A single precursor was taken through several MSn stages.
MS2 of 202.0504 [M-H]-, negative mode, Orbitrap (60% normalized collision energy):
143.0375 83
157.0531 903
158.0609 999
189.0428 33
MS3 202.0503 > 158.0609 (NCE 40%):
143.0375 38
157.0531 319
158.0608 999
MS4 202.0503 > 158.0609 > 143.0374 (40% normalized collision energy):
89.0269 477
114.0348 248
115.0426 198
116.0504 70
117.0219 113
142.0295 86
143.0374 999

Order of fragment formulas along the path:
C11H8NO3- -(CO2)-> C10H8NO- -(CH3)-> C9H5NO-
Anyone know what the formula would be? C11H9NO3. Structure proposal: Cc1cccc2c(=O)c(C(=O)O)c[nH]c12.
